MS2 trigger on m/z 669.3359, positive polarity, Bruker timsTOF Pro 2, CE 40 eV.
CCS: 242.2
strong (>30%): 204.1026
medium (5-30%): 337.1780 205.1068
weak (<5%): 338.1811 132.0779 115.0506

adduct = [2M+H]+
formula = C16H22N4O4
fragments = 204.1026 C12H14NO2+
smiles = CCC1Oc2cc(C(C)NC(=O)CNC(=O)CN)ccc2NC1=O
